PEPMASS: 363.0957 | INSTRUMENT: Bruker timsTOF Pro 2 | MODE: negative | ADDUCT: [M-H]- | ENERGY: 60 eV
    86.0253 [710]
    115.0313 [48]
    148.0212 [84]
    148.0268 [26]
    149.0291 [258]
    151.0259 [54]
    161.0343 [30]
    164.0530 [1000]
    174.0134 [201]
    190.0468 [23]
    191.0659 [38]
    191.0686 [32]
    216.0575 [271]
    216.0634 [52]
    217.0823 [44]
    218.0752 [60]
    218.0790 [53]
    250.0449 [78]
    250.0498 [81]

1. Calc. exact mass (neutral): 364.1028
2. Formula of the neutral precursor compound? C16H20N4O2S2
3. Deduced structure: CC1CCc2c(sc3nc(SCCN4CCOC4=O)nc(N)c23)C1
